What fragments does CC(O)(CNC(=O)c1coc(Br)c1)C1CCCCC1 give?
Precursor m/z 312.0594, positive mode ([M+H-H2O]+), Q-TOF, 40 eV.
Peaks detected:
<m_z>67.0555 79.0547 81.0705 116.9341 123.1171 144.9286 146.9449 172.9238 189.9503</m_z>
<relInt>0.03 0.04 0.27 0.03 0.06 0.05 0.03 1.00 0.06</relInt>
